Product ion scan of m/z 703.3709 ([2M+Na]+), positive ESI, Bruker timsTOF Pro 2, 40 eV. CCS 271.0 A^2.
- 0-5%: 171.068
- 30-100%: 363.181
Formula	C19H24N4O2
Smiles	O=C(NCc1nnc2n1CCC2)C(OC1CCCC1)c1ccccc1
